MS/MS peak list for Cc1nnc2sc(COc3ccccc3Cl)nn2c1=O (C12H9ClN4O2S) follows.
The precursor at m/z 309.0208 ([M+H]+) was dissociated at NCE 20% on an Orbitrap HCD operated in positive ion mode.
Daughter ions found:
>30%: [182.0256; 309.0208]
5-30%: [170.9555; 144.0226]
<5%: [188.9659; 273.0441; 223.0392; 166.0054; 154.0306]
